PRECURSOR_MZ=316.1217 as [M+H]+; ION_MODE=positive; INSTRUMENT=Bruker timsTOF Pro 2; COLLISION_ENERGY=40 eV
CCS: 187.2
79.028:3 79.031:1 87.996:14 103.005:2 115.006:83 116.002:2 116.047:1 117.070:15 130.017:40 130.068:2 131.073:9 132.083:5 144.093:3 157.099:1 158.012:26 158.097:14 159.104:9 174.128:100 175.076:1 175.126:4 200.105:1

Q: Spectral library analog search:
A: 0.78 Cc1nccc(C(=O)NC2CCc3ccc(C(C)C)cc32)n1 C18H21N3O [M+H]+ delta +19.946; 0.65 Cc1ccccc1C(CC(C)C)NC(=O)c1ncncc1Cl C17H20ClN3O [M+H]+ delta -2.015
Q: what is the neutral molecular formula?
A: C17H18ClN3O
Q: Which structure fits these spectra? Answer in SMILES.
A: CC(C)c1ccc2c(c1)C(NC(=O)c1ncncc1Cl)CC2
